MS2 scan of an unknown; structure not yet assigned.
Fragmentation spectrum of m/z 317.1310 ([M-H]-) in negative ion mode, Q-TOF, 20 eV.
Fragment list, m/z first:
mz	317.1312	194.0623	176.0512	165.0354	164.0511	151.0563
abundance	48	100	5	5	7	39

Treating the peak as [M-H]- leaves a neutral of 317.1310 + 1.0073 = 318.1383 Da.
formula_candidates=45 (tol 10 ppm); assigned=C17H19FN2O3; error=+1.0 ppm; rdbe=9
Annotated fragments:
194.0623 C10H9FNO2-, loss of C7H9NO
176.0512 C10H7FNO-, loss of C7H11NO2
165.0354 C9H6FO2-, loss of C8H12N2O
151.0563 C9H8FO-, loss of C8H10N2O2
What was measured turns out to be CCc1noc(C)c1CNC(=O)C1COc2ccc(F)cc2C1, i.e. C17H19FN2O3.
